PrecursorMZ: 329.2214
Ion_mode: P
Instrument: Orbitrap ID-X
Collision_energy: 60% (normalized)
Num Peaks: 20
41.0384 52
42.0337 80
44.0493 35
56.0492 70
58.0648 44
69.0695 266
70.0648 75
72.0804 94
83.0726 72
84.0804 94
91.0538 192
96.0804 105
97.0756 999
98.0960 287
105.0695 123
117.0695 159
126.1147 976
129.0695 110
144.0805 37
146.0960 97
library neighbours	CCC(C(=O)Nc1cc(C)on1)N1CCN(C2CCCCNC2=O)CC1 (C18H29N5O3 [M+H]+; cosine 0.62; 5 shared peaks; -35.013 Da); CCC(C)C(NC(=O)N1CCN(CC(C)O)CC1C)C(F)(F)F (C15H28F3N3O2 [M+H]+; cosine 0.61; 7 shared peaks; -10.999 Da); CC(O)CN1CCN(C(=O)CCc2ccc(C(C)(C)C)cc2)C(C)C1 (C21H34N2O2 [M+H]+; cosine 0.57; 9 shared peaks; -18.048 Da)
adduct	[M+H]+
candidate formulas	C20H28N2O2 (-2.9 ppm), C11H30FN6O2P (-3.2 ppm), C18H27F3N2 (+4.5 ppm); 10 CHNOPSFCl formulas within 5 ppm
formula	C20H28N2O2
precursor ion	C20H29N2O2+
smiles	O=C(OC1CCCC1)N1CCN(C2CC2)CC1Cc1ccccc1
